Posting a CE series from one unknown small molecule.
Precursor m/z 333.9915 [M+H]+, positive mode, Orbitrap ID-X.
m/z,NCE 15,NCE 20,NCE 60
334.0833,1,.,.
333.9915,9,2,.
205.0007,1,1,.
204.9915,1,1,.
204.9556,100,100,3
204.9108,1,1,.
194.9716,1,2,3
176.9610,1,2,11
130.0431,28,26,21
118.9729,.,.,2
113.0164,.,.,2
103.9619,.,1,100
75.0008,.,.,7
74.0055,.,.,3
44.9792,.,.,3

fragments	204.9556 C5H5N2OS3+, 176.9610 C4H5N2S3+, 130.0431 C4H8N3S+
formula	C9H11N5OS4
smiles	s1c(CC)nnc1NC(=O)CSc1nc(SC)ns1
